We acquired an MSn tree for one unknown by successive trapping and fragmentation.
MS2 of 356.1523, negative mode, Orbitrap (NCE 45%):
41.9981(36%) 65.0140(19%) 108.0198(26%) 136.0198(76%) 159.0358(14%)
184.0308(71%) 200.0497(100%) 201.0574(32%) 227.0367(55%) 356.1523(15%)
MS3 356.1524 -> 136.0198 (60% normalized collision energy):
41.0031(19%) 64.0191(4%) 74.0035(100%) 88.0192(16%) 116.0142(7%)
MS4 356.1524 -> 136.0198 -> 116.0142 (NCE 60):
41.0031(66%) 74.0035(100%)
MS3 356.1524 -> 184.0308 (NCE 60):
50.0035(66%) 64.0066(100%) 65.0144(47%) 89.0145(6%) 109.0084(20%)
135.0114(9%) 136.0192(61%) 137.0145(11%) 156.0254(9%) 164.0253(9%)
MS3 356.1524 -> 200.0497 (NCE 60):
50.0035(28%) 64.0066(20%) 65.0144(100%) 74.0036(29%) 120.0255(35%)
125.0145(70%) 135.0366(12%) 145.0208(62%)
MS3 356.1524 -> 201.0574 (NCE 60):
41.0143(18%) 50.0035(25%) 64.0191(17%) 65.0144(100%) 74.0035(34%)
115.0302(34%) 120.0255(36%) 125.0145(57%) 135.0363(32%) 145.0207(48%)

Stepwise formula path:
C18H19FN5O2- -(C8H16N2O2)-> C10H3FN3-
C18H19FN5O2- -(C8H13NO2)-> C10H6FN4-
adduct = [M-H]-
formula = C18H20FN5O2
smiles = N#Cc1c(F)cccc1-n1ccc(NC(=O)N2CCC(CCO)CC2)n1
